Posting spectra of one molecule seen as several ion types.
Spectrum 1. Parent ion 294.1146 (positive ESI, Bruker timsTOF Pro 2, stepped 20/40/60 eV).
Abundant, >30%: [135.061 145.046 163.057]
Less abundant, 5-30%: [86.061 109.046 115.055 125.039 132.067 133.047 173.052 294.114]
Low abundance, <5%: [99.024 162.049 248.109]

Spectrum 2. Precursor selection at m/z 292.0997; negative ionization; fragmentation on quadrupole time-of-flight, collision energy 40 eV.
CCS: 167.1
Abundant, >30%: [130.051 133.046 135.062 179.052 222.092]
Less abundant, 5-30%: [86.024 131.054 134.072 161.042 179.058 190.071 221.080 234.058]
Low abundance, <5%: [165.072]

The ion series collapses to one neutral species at 293.1073 from 294.1146 as [M+H]+, 293.1070 from 292.0997 as [M-H]-.
1. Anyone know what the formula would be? C15H16FNO4
2. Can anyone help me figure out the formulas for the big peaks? from the [M+H]+ precursor, 163.057 C10H8FO+, 145.046 C10H6F+, 135.061 C9H8F+, 133.047 C9H6F+, 109.046 C7H6F+
3. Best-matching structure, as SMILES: O=C(O)C1CN(C(=O)C2CC2c2ccc(F)cc2)CCO1
